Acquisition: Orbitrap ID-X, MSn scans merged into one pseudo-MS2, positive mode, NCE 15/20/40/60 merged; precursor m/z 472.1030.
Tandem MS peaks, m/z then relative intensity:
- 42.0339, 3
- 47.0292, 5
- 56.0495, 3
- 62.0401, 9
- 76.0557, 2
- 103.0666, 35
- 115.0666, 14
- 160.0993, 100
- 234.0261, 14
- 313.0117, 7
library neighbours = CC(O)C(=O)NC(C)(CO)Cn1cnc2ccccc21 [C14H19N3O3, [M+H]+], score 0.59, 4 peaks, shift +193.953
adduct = [M+H]+
candidate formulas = C17H19F2N7O3S2 (-0.3 ppm), C14H24ClF2NO12 (+0.5 ppm), C19H14F5N5O4 (-1.8 ppm), C20H27ClN3O2PS2 (-2.9 ppm), C12H28ClFN5O5PS2 (+3.2 ppm); 184 CHNOPSFCl formulas within 5 ppm
formula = C17H19F2N7O3S2
fragments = 313.0117 C12H10FN2O3S2+, 160.0993 C5H11FN5+, 56.0495 C3H6N+, 47.0292 C2H4F+, 42.0339 C2H4N+
smiles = Cc1nc(NC(=O)NCCc2nnn(CCF)n2)sc1-c1ccc(S(C)(=O)=O)c(F)c1
name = NVP-QAV-572
